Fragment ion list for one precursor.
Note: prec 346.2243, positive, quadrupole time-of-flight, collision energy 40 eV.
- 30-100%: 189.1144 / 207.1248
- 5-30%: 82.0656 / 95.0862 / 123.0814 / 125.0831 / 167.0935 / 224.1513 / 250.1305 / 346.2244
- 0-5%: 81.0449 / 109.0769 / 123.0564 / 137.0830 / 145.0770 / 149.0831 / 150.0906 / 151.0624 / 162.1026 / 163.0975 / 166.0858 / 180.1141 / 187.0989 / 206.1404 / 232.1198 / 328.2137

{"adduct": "[M+H]+", "formula": "C18H27N5O2", "smiles": "CNc1cc(N2CC(O)CC2CNC(=O)CC2=CCCCC2)ncn1"}
